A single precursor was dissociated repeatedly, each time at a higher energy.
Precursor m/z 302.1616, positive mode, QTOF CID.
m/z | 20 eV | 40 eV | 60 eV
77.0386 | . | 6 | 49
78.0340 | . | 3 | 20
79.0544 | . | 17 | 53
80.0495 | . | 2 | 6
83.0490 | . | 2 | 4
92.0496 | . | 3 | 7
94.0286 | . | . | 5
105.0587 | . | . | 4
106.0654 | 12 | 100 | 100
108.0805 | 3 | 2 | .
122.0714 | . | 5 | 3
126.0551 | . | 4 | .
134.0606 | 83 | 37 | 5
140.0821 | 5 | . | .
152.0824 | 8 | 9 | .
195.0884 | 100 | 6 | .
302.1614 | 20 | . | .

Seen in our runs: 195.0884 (C8H11N4O2+) tops the low-energy scan, 106.0654 (C7H8N+) tops the high-energy scan.
Adduct: [M+H]+
Fragments: 195.0884 C8H11N4O2+; 134.0606 C8H8NO+; 106.0654 C7H8N+; 78.0340 C5H4N+; 77.0386 C6H5+
Formula: C15H19N5O2
Smiles: O=C(NCC1CCOC1c1ncn[nH]1)c1cccn1C1CC1
Name: 1-cyclopropyl-N-{[(2S,3S)-2-(1H-1,2,4-triazol-5-yl)oxolan-3-yl]methyl}-1H-pyrrole-2-carboxamide
